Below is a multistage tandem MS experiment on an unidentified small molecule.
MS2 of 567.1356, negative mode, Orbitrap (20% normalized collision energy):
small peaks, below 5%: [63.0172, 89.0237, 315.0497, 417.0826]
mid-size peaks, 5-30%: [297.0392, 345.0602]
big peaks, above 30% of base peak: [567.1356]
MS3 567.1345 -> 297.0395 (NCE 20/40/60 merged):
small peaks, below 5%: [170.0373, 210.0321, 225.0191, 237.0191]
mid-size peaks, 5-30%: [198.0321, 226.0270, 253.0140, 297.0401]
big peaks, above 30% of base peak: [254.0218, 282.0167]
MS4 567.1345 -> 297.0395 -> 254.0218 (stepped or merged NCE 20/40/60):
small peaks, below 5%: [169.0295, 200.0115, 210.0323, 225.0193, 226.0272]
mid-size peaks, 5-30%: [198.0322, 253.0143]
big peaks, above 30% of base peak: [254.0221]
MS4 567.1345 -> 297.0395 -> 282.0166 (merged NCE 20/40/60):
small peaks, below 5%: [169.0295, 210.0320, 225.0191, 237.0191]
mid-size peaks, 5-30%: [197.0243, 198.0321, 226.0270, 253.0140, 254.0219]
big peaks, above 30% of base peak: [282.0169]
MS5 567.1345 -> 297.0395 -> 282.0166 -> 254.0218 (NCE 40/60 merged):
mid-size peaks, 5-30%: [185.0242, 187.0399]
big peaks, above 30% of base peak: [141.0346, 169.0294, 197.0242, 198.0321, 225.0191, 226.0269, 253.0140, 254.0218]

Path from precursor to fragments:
C25H27O15- -(C9H18O9)-> C16H9O6- -(C2H3O)-> C14H6O5-
C25H27O15- -(C9H18O9)-> C16H9O6- -(CH3)-> C15H6O6- -(CO)-> C14H6O5-
Adduct: [M-H]-
Formula: C25H28O15
Class: Organoheterocyclic compounds > Benzopyrans
Name: Polygalaxanthone XI
Smiles: COc1cc2c(=O)c3c(O)c(C4OC(CO)C(O)C(O)C4OC4OCC(O)(CO)C4O)c(O)cc3oc2cc1O
Reported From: Polygala tenuifolia
